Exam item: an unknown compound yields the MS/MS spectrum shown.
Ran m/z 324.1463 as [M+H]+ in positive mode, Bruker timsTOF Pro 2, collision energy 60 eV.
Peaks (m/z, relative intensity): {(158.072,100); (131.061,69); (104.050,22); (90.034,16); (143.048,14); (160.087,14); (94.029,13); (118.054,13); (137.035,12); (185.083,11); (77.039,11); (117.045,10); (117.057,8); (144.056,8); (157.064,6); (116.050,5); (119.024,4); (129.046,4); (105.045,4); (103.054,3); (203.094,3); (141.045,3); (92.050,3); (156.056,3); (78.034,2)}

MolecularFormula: C17H17N5O2. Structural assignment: CCOc1cccc(NC(=O)c2cncc(-c3cnn(C)c3)c2)n1.
